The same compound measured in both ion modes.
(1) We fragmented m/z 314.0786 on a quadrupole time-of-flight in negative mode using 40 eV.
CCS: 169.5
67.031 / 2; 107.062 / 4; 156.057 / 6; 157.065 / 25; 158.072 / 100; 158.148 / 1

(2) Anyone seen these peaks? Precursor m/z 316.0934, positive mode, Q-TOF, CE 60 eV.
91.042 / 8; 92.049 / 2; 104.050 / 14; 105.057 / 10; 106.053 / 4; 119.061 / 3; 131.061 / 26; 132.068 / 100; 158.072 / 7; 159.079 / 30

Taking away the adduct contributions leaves 315.0859 from 314.0786 as [M-H]-, 315.0861 from 316.0934 as [M+H]+.
1. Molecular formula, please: C13H15F2N3O2S
2. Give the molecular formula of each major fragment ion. from the [M-H]- precursor, 158.072 C9H8N3-, 156.057 C9H6N3-
3. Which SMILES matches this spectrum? CC(F)(F)CCS(=O)(=O)Nc1cccc(-n2ccnc2)c1
